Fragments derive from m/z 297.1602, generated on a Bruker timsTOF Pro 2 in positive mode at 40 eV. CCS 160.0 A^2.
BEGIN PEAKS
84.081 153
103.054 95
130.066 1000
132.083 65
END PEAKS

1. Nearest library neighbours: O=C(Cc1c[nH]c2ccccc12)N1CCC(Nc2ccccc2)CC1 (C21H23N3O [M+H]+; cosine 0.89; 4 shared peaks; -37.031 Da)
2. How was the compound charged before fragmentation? [M+H-NH3]+
3. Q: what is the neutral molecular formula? C18H23N3O2
4. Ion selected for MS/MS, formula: C18H21N2O2+
5. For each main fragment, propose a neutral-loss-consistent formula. 132.083 C9H10N+, 130.066 C9H8N+, 84.081 C5H10N+
6. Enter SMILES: NC(=O)CC1CCCCN1C(=O)CCn1ccc2ccccc21
